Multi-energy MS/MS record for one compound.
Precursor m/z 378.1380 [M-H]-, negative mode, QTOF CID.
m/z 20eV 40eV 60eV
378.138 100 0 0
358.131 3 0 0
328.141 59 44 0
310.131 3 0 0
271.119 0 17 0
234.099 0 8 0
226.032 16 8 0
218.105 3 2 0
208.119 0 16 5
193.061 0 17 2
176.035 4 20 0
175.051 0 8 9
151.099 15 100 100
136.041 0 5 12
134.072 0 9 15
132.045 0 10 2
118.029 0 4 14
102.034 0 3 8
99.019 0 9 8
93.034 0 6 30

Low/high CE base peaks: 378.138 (C17H18F2N5O3-) / 151.099 (C7H11N4-).
- Which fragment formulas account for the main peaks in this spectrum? 328.141 C16H18N5O3-, 226.032 C10H6F2NO3-, 208.119 C9H14N5O-, 193.061 C9H9N2O3-, 176.035 C9H6NO3-, 151.099 C7H11N4-, 136.041 C7H6NO2-, 134.072 C7H8N3-
- Which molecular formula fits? C17H19F2N5O3
- What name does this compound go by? 2-(difluoromethoxy)-N-{2-oxo-2-[2-(1H-1,2,4-triazol-3-yl)piperidin-1-yl]ethyl}benzamide
- Candidate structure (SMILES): O=C(NCC(=O)N1CCCCC1c1nc[nH]n1)c1ccccc1OC(F)F
